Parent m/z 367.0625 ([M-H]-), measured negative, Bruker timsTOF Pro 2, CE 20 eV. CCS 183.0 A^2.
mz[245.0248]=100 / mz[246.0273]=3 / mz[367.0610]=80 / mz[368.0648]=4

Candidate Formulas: C17H18Cl2N2O3 (+0.9 ppm), C9H18F2N2O9S (-0.9 ppm), C21H9FN4O2 (-3.2 ppm), C14H14F5N2O2P (-4.2 ppm); 168 CHNOPSFCl formulas within 10 ppm
Formula: C17H18Cl2N2O3
Smiles: CCN(CC(=O)Nc1c(Cl)cccc1Cl)C(=O)CCc1ccco1
